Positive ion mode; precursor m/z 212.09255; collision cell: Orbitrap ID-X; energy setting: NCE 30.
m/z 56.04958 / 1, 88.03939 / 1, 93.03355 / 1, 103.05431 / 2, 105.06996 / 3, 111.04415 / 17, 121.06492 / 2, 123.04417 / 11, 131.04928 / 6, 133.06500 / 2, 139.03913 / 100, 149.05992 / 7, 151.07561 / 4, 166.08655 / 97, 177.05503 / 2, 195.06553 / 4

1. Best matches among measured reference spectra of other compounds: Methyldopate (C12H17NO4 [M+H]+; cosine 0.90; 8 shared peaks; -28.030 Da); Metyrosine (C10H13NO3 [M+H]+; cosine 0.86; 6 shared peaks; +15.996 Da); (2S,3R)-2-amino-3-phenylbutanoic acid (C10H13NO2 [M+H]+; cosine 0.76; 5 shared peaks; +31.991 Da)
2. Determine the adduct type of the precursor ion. [M+H]+
3. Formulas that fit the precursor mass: C7H14FNO5 (-1.6 ppm), C11H9N5 (-2.5 ppm), C10H13NO4 (+3.9 ppm), C8H15F2NOS (+4.9 ppm)
4. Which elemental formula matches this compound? C10H13NO4
5. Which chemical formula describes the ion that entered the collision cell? C10H14NO4+
6. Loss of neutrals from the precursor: CH2O2 (formic acid (or H2O + CO)) to 166.08655
7. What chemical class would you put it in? Phenylpropanoids and polyketides > Phenylpropanoic acids
8. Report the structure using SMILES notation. CC(N)(Cc1ccc(O)c(O)c1)C(=O)O
9. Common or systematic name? methyldopa
